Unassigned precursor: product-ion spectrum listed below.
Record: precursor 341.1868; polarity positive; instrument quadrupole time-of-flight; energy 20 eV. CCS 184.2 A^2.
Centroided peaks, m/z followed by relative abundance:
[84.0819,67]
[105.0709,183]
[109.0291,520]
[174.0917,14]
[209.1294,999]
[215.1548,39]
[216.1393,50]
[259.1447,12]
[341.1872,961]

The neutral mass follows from [M+H]+ as 341.1868 - 1.0073 = 340.1795 Da.
There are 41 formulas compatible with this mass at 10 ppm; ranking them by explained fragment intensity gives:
C20H24N2O3 +2.4 ppm, 100%
C15H25ClN6O +5.0 ppm, 100%
C14H25N6O2P +5.5 ppm, 100%
C13H21FN8O2 +7.0 ppm, 100%
Parsimony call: C20H24N2O3 (+2.4 ppm, RDBE 10) beats C15H25ClN6O, which covers the fragments equally but needs more heteroatom kinds.
Diagnostic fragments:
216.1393 C14H18NO+, loss of C6H7NO2
215.1548 C14H19N2+, loss of C6H6O3
209.1294 C11H17N2O2+, loss of C9H8O
109.0291 C6H5O2+, loss of C14H20N2O
105.0709 C8H9+, loss of C12H16N2O3
84.0819 C5H10N+, loss of C15H15NO3; tetrahydropyridinium (piperidine type)
Fragmentation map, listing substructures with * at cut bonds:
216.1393 *C1CCN(C(=O)C(C)c2ccccc2)CC1
209.1294 *N1CCC(NC(=O)c2ccoc2C)CC1
109.0291 *C(=O)c1ccoc1C
105.0709 *C(C)c1ccccc1
Result: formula C20H24N2O3, SMILES Cc1occc1C(=O)NC1CCN(C(=O)C(C)c2ccccc2)CC1
